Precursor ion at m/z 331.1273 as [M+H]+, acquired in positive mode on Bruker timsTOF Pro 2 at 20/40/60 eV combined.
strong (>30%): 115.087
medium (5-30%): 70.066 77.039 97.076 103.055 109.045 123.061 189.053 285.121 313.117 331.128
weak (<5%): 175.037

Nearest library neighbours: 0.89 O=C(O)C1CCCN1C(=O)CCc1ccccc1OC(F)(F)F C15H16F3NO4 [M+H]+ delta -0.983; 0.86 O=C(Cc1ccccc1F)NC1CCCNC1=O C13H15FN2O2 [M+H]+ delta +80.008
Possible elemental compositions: C15H17F3N2O3 (+2.7 ppm), C23H16F2 (-6.0 ppm), C10H20F2N4O4S (+8.2 ppm), C21H15FN2O (+9.6 ppm); 66 CHNOPSFCl formulas within 10 ppm
Suggest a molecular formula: C15H17F3N2O3
Write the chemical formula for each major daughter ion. 313.117 C15H16F3N2O2+, 189.053 C9H8F3O+, 115.087 C5H11N2O+, 103.055 C8H7+, 70.066 C4H8N+
Do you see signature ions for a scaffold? 77.039 = phenyl
Structure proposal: O=C(CCc1ccccc1OC(F)(F)F)NC1CCCNC1=O
